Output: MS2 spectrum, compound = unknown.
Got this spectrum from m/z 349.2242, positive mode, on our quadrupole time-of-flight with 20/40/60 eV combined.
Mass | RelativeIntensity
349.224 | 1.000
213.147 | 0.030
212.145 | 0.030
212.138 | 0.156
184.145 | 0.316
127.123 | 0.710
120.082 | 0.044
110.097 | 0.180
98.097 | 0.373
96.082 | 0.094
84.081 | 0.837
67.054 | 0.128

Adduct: [M+H]+
Formula: C18H28N4O3
Smiles: COc1ccc(C)cc1NC(=O)CNC(=O)CN1CC(C)C(CN)C1
Name: 2-[3-(aminomethyl)-4-methylpyrrolidin-1-yl]-N-{[(2-methoxy-5-methylphenyl)carbamoyl]methyl}acetamide
